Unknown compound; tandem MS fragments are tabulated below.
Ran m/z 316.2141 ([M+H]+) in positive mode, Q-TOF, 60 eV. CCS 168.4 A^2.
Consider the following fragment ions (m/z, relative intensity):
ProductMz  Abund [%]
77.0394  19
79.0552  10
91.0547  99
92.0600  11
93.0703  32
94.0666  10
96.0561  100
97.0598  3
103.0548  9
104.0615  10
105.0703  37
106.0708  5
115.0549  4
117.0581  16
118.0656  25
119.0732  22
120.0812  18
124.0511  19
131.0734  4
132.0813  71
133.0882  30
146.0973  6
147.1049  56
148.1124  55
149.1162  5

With [M+H]+ as the ion type, we get M = 316.2141 - 1.0073 = 315.2068.
10 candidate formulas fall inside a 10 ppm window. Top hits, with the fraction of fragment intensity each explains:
C14H26FN5O2 -0.7 ppm, 74%
C15H30N3O2P -2.3 ppm, 73%
C17H25N5O +2.9 ppm, 89%
Preferred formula C17H25N5O -- +2.9 ppm, RDBE 8, strongest fragment support.
Assign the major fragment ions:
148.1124 C10H14N+, loss of C7H12N4O
147.1049 C10H13N+, loss of C7H13N4O
132.0813 C9H10N+, loss of C8H16N4O
105.0703 C8H9+, loss of C9H17N5O
96.0561 C4H6N3+, loss of C13H20N2O
93.0703 C7H9+, loss of C10H17N5O
91.0547 C7H7+, loss of C10H19N5O; benzyl/tropylium
Result: N-({4-[(dimethylamino)methyl]phenyl}methyl)-N-ethyl-3-(4H-1,2,4-triazol-3-yl)propanamide | C17H25N5O | CCN(Cc1ccc(CN(C)C)cc1)C(=O)CCc1nnc[nH]1
